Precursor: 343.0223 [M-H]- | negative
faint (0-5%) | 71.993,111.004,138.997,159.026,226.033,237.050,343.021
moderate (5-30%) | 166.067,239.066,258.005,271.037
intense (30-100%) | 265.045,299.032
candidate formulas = C13H13O9P (-0.4 ppm), C16H12N2O3S2 (+1.9 ppm), C21H6F2O3 (+3.1 ppm); 137 CHNOPSFCl formulas within 10 ppm
formula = C16H12N2O3S2
smiles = O=C(O)c1csc(CNC(=O)c2sccc2-c2ccccc2)n1
instrument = Bruker timsTOF Pro 2
collision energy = 20 eV
ccs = 178.4
